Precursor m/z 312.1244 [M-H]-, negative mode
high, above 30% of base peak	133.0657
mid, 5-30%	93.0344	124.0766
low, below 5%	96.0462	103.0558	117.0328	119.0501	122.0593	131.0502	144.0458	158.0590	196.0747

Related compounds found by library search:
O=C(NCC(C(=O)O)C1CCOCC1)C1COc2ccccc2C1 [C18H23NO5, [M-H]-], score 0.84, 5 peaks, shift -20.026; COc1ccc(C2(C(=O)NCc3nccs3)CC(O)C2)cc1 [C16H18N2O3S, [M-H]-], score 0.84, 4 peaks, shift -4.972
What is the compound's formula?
C18H19NO4
SMILES:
Cc1c(CNC(=O)C2CC3(C2)CC3C(=O)O)oc2ccccc12
Name:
5-{[(3-methyl-1-benzofuran-2-yl)methyl]carbamoyl}spiro[2.3]hexane-1-carboxylic acid
Which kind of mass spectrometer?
Bruker timsTOF Pro 2
CE:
60 eV
Collision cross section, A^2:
178.8
